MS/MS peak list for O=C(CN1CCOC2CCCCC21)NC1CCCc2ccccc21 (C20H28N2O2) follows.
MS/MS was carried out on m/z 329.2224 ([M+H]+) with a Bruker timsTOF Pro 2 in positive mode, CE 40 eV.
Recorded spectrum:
strong (>30%): 131.0859 [C10H11+] 154.1231 [C9H16NO+]
medium (5-30%): 91.0543 [C7H7+] 199.1441 [C10H19N2O2+]
weak (<5%): 101.0714 [C4H9N2O+] 129.0705 [C10H9+] 116.0619 [C9H8+] 72.0439 [C3H6NO+]
